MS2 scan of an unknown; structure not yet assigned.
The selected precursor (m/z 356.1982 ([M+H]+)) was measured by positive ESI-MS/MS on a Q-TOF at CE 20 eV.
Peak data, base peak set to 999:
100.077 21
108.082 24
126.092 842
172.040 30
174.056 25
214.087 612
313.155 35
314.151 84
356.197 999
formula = C20H25N3O3
smiles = n1c(OCCC)c(C(=O)N2CC(N3CCC(O)C3)C2)cc2ccccc12
